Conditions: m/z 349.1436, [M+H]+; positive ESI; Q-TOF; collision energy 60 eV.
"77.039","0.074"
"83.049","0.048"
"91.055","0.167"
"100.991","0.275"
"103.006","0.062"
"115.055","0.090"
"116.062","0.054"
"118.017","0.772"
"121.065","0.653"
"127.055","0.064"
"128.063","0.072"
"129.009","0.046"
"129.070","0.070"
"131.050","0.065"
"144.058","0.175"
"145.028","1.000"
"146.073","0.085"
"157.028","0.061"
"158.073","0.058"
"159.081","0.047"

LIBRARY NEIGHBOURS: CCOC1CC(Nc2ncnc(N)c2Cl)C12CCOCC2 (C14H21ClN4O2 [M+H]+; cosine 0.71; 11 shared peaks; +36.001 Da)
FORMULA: C17H21ClN4O2
SMILES: COc1ccc(C2(CNc3ncnc(N)c3Cl)CCOCC2)cc1
